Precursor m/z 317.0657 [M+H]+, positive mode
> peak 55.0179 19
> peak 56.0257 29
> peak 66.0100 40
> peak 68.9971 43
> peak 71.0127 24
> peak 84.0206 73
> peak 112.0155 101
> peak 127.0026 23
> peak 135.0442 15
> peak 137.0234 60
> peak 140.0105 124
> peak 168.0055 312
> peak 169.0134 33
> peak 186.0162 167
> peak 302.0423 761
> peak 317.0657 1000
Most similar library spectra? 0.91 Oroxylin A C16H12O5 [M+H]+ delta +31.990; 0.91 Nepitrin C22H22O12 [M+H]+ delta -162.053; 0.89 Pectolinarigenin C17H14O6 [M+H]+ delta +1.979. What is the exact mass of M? 316.0583. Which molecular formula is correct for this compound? C16H12O7. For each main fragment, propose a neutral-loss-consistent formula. 302.0423 C15H10O7+. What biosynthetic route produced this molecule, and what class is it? Shikimates and Phenylpropanoids / Flavonoids. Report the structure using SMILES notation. c1cc(O)c(O)cc1-c1cc(=O)c2c(O)c(OC)c(O)cc2o1. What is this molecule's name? 6-Methoxyluteolin. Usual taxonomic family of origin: Asteraceae. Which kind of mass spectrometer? Orbitrap ID-X, MSn scans merged into one pseudo-MS2. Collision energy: stepped or merged NCE 20/40/45/60.
